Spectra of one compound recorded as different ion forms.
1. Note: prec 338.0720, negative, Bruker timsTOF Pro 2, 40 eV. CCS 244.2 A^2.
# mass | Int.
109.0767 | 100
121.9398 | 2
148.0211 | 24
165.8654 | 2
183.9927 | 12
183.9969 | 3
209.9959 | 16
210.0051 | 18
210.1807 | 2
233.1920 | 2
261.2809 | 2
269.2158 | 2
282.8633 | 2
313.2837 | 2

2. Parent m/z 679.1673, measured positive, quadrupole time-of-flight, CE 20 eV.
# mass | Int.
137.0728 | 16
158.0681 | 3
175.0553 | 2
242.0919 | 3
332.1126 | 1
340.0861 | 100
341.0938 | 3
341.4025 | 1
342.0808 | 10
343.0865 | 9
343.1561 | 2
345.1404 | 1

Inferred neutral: 339.0793 from 338.0720 as [M-H]-; 339.0800 from 679.1673 as [2M+H]+
1. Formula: C15H15ClFN3O3
2. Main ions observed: from the [M-H]- precursor, 209.9959 C9H5ClNO3-, 183.9969 C8H4ClFNO-, 148.0211 C8H3FNO-, 109.0767 C6H9N2-
3. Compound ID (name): 2-(4-chloro-3-fluorophenyl)-2-[(1-propyl-1H-pyrazol-4-yl)formamido]acetic acid
4. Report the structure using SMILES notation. CCCn1cc(C(=O)NC(C(=O)O)c2ccc(Cl)c(F)c2)cn1
